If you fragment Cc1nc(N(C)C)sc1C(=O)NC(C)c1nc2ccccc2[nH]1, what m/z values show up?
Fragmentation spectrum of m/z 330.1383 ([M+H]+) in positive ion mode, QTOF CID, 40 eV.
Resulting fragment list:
97.077   20
100.022   164 <C4H6NS+>
141.049   223 <C6H9N2S+>
143.065   35 <C6H11N2S+>
145.077   237 <C9H9N2+>
169.044   1000 <C7H9N2OS+>
188.083   27 <C10H10N3O+>
Ion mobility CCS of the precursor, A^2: 182.7
